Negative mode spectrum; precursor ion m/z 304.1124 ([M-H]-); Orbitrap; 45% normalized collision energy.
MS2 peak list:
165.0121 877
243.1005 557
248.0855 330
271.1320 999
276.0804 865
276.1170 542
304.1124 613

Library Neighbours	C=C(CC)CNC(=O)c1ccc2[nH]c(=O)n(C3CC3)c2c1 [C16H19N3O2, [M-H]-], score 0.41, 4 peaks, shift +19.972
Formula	C15H19N3O2S
Fragments	276.0804 C13H14N3O2S-, 271.1320 C15H17N3O2-, 165.0121 C7H5N2OS-
Smiles	CCC1(CNC(=O)c2cnc3c(c2)NC(=O)CS3)CCC1
